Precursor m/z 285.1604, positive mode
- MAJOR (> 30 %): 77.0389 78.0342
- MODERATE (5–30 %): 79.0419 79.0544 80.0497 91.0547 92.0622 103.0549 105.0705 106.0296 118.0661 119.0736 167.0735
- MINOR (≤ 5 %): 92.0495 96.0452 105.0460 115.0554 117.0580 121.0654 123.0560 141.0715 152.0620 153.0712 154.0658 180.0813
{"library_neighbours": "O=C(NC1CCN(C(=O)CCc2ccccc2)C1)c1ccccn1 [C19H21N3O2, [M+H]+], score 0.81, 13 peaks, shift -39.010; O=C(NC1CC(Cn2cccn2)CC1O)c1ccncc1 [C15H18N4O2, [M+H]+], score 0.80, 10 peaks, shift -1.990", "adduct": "[M+H]+", "formula": "C17H20N2O2", "fragments": "106.0296 C6H4NO+, 105.0705 C8H9+, 91.0547 C7H7+, 80.0497 C5H6N+, 79.0544 C6H7+, 79.0419 C5H5N+, 78.0342 C5H4N+, 77.0389 C6H5+", "smiles": "CC(C)OCc1cccc(CNC(=O)c2ccncc2)c1", "instrument": "Bruker timsTOF Pro 2", "collision_energy": "60 eV", "ccs": "167.5"}
